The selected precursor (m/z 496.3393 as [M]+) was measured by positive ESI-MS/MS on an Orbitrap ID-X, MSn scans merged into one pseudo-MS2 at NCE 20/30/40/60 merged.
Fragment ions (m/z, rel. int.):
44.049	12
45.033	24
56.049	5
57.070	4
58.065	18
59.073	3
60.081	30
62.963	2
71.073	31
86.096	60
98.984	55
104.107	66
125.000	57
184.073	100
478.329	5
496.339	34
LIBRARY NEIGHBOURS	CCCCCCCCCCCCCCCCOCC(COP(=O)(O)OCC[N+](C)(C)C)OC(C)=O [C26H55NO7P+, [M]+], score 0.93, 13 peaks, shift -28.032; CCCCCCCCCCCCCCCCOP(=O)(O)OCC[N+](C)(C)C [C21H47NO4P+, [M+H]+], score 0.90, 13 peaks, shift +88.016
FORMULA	C24H51NO7P+
CLASS	Glycerophospholipids / Glycerophosphocholines
SMILES	CCCCCCCCCCCCCCCC(=O)OCC(O)COP(=O)(O)OCC[N+](C)(C)C
